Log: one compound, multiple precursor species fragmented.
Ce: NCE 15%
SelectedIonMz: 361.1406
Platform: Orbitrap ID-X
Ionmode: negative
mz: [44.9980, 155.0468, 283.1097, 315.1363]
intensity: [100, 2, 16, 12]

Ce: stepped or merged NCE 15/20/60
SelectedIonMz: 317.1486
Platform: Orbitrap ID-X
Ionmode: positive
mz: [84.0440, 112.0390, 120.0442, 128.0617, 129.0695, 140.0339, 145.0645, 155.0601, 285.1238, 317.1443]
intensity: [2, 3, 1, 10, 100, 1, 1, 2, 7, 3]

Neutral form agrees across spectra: 316.1424 from 361.1406 as [M+HCOO]-; 316.1413 from 317.1486 as [M+H]+.
- Based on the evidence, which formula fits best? C17H20N2O4
- Fragment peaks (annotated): from the [M+H]+ precursor, 285.1238 C16H17N2O3+, 129.0695 C10H9+, 128.0617 C10H8+
- Structure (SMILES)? COC1(CNC(=O)CN2C(=O)CCC2=O)Cc2ccccc2C1
